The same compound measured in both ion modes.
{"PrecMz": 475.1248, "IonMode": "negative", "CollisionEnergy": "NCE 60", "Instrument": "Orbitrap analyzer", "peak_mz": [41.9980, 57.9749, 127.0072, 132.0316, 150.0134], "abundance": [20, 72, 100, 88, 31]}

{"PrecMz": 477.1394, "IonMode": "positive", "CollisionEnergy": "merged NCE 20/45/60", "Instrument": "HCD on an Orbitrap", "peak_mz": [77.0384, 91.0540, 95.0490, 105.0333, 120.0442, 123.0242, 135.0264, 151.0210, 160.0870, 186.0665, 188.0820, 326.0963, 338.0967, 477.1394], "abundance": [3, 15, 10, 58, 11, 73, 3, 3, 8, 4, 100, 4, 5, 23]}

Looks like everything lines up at 476.1321 from 475.1248 as [M-H]-, 476.1321 from 477.1394 as [M+H]+ neutral.
What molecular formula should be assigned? C25H21FN4O3S
Which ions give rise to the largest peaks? from the [M+H]+ precursor, 188.0820 C10H10N3O+, 123.0242 C7H4FO+, 120.0442 C7H6NO+, 105.0333 C7H5O+, 91.0540 C7H7+
Structure, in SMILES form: c1ccccc1C(=O)CSc1nnc(CNC(=O)c2ccccc2F)n1-c1ccccc1OC
